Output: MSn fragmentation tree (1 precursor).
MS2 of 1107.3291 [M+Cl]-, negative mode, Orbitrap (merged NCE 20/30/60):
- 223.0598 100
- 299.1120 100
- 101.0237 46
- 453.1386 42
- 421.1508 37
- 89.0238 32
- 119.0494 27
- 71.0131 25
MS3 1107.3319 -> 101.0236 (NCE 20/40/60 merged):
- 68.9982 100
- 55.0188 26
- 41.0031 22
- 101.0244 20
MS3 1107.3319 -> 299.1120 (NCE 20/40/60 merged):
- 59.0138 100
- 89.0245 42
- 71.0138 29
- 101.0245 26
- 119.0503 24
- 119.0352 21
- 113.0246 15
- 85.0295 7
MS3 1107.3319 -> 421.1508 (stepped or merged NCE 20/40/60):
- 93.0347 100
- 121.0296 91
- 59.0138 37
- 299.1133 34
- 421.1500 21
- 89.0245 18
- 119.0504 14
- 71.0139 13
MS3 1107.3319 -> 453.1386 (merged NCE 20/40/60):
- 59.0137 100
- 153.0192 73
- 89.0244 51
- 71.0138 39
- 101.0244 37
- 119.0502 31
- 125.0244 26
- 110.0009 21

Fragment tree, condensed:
C48H64ClO27- -(C44H59ClO24)-> C4H5O3-
C48H64ClO27- -(C34H45ClO20)-> C14H19O7-
{"formula": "C48H64O27", "name": "GI-3", "smiles": "CC=C1C(OC2OC(CO)C(O)C(O)C2O)OC=C(C(=O)OC)C1CC(=O)OCC1OC(OCCc2ccc(OC(=O)CC3C(C(=O)OC)=COC(OC4OC(CO)C(O)C(O)C4O)C3=CC)cc2)C(O)C(O)C1O"}
